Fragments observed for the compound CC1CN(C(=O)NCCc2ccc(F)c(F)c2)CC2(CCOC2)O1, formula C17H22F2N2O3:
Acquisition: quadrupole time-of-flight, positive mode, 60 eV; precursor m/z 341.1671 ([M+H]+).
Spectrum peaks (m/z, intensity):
++ (5-30%) at m/z 67.043 [C4H5N+] 77.038 [C6H5+] 80.049 [C5H6N+] 88.076 [C4H10NO+] 91.055 [C7H7+] 94.065 [C6H8N+] 95.073 [C6H9N+] 110.096 [C7H12N+] 115.054 117.058 121.045 [C8H6F+] 124.077.
+++ (>30%) at m/z 70.065 [C4H8N+] 82.065 [C5H8N+] 83.049 [C5H7O+] 101.038 [C8H5+] 130.065 132.081 141.052 [C8H7F2+].
Ion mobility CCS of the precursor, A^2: 175.0
